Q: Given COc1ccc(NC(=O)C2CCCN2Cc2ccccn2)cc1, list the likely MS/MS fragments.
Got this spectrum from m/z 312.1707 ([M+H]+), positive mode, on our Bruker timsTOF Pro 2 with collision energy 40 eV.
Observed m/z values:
# 30-100%
161.108
# 5-30%
92.050, 144.082
# 0-5%
68.050, 94.065, 106.066, 132.081
Ion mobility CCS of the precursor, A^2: 178.2
